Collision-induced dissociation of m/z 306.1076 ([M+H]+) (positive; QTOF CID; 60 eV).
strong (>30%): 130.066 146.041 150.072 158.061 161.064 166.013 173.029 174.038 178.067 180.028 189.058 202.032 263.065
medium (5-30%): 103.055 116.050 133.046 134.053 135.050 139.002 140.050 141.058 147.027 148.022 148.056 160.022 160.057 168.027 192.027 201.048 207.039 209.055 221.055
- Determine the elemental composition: C15H16FN3OS
- Resolved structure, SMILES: CNCCc1nc(-c2cc3c(cc2F)NC(=O)CC3)cs1
- Compound: 7-fluoro-6-{2-[2-(methylamino)ethyl]-1,3-thiazol-4-yl}-1,2,3,4-tetrahydroquinolin-2-one
